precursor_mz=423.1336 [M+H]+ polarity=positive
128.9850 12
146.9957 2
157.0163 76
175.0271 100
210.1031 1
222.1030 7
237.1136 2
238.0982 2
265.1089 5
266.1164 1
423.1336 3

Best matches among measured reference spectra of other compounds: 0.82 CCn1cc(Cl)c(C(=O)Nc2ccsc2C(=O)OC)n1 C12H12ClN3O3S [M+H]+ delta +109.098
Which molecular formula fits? C21H19ClN6O2
What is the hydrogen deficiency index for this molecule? 15
Putative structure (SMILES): O=c1c2c(nc3cc(-c4ccccc4)[nH]n13)CN(C(=O)c1nn(CC)cc1Cl)CC2
Which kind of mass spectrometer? Orbitrap ID-X
Energy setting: 45% (normalized)
